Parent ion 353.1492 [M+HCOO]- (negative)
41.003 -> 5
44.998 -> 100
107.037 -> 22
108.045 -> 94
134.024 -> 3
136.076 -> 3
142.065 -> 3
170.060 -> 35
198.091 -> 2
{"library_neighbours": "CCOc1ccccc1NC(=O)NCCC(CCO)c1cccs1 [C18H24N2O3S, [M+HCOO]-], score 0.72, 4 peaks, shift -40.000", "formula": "C19H20N2O2", "precursor_ion": "C20H21N2O4-", "smiles": "CCOc1ccccc1NC(=O)CCc1cccc2[nH]ccc12", "name": "N-(2-ETHOXYPHENYL)-3-(1H-INDOL-4-YL)PROPANAMIDE", "instrument": "Orbitrap ID-X", "collision_energy": "NCE 60"}
